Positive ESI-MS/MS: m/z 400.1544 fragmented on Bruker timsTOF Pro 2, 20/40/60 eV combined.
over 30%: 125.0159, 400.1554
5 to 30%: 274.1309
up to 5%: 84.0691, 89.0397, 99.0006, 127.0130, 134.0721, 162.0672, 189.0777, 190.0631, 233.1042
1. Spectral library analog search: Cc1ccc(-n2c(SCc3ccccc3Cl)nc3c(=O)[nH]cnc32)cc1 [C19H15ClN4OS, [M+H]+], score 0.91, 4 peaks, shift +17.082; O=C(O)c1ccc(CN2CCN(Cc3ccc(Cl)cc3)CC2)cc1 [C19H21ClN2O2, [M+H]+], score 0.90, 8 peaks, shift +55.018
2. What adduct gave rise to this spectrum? [M+H]+
3. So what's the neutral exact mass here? 399.1462
4. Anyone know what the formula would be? C20H22ClN5O2
5. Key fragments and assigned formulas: 125.0159 C7H6Cl+, 89.0397 C7H5+
6. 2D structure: c1(Cl)ccc(CN2CCN(C(=O)c3cc(C)nc4c3c(=O)[nH]n4C)CC2)cc1
